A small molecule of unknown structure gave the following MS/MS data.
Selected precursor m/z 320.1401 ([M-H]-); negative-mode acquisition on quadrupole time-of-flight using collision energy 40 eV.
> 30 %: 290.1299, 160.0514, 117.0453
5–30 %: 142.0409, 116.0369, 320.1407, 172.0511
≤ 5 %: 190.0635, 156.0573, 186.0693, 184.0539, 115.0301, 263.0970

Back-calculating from [M-H]-, 320.1401 + 1.0073 yields a neutral mass of 321.1474 Da.
Neutral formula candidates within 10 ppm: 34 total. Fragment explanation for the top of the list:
C19H19N3O2 -1.1 ppm, 100%
C12H16FN9O +3.7 ppm, 98%
C16H20FN3O3 -4.6 ppm, 100%
C17H24NO3P -6.2 ppm, 76%
C18H24ClNO2 -6.8 ppm, 76%
Candidate C19H19N3O2 preferred (-1.1 ppm, RDBE 12); candidates such as C16H20FN3O3 achieve the same coverage only with more heteroatom kinds.
Sub-formulas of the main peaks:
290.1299 C18H16N3O-, loss of formaldehyde (CH2O)
190.0635 C9H8N3O2-, loss of C10H10
172.0511 C9H6N3O-, loss of C10H12O
160.0514 C8H6N3O-, loss of C11H12O
142.0409 C8H4N3-, loss of C11H14O2
117.0453 C7H5N2-, loss of C12H13NO2
116.0369 C7H4N2-, loss of C12H14NO2
Give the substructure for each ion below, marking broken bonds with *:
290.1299 *c1nc2c(C(=O)N3CCC(c4ccccc4)C3)cccc2[nH]1
190.0635 *N(*)C(=O)c1cccc2[nH]c(CO)nc12
117.0453 *c1nc2c(*)cccc2[nH]1
116.0369 *c1nc2c(*)cccc2[nH]1
Identified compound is [4-(3-phenylpyrrolidine-1-carbonyl)-1H-1,3-benzodiazol-2-yl]methanol; C19H19N3O2; O=C(c1cccc2[nH]c(CO)nc12)N1CCC(c2ccccc2)C1
